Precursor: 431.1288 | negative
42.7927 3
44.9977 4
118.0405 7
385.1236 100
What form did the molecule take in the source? [M+HCOO]-. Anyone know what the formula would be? C20H20ClFN4O. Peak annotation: 385.1236 C20H19ClFN4O-, 118.0405 C6H4N3-. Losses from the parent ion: CH2O2 (formic acid from the adduct) to 385.1236. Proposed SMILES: CC(NC(=O)C1CCN(c2ccc(C#N)cn2)CC1)c1ccc(Cl)c(F)c1. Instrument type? Orbitrap ID-X. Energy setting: 20% (normalized).
